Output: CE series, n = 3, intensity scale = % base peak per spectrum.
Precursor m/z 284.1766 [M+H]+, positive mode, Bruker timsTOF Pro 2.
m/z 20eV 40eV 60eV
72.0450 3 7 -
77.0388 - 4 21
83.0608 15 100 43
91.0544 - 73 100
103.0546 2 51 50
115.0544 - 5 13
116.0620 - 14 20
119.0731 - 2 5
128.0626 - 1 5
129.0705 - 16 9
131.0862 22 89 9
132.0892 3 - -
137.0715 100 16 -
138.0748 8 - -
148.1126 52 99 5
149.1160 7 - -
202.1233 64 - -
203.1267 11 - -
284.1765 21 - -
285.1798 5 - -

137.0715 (C7H9N2O+) rules the low-energy spectrum, and 91.0544 (C7H7+) rules the high-energy one.
Formula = C17H21N3O
Smiles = Cc1cnn(CCC(=O)NCC2(c3ccccc3)CC2)c1
